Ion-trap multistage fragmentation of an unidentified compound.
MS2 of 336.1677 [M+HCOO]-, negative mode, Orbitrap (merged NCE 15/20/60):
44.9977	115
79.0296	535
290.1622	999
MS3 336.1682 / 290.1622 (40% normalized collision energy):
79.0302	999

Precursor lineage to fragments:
C15H22N5O4-, minus CH2O2 gives C14H20N5O2-
Q: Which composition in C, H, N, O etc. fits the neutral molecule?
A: C14H21N5O2
Q: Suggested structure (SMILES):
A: CN(C)C(=O)CN1CCC(NC(=O)c2ccnnc2)CC1
